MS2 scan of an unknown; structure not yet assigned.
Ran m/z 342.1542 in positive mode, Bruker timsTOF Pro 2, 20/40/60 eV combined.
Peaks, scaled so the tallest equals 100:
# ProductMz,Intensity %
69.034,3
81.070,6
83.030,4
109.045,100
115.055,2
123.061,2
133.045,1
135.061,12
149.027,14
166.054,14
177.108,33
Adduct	[M+H]+
Precursor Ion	C17H25FNO3S+
Fragments	177.108 C12H14F+; 149.027 C5H9O3S+; 109.045 C7H6F+
Diagnostic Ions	109.045 = fluorobenzyl
Formula	C17H24FNO3S
Rdbe	6
Groups	amide; sulfone; benzene ring; aryl fluoride
Name	N-[cyclopentyl(2-fluorophenyl)methyl]-3-methanesulfonyl-2-methylpropanamide
Smiles	CC(CS(C)(=O)=O)C(=O)NC(c1ccccc1F)C1CCCC1
